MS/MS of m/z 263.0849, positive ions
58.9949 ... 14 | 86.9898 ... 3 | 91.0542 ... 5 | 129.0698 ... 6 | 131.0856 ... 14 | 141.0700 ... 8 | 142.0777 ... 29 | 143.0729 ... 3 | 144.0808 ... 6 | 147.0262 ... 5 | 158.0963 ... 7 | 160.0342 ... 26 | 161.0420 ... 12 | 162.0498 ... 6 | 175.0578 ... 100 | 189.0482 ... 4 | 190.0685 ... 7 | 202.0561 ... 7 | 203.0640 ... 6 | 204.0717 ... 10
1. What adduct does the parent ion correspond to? [M+H]+
2. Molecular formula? C13H14N2O2S
3. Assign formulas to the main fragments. 204.0717 C11H12N2S+; 203.0640 C11H11N2S+; 202.0561 C11H10N2S+; 190.0685 C11H12NS+; 189.0482 C10H9N2S+; 91.0542 C7H7+
4. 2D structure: Cc1ccc(-c2nc(N)sc2CC(=O)O)cc1C
5. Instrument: Orbitrap ID-X
6. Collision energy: NCE 60%
